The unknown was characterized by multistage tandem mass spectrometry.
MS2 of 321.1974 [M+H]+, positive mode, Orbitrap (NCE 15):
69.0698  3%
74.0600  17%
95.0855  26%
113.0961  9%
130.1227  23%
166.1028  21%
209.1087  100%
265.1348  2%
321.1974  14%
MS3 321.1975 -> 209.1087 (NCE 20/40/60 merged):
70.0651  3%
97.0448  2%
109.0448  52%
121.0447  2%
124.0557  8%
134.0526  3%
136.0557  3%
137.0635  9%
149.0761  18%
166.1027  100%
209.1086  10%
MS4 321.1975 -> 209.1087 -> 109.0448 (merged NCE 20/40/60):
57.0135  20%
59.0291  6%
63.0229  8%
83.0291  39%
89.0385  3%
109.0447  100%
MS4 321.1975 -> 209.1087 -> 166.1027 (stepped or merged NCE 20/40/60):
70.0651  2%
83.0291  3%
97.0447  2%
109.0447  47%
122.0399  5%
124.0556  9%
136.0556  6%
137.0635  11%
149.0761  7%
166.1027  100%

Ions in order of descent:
C18H26FN2O2+ -(C7H12O)-> C11H14FN2O+ -(C4H8N2O)-> C7H6F+
C18H26FN2O2+ -(C7H12O)-> C11H14FN2O+ -(CHNO)-> C10H13FN+
1. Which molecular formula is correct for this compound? C18H25FN2O2
2. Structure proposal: CC1(C)CC(NC(=O)NCC2(c3ccc(F)cc3)CC2)CCO1
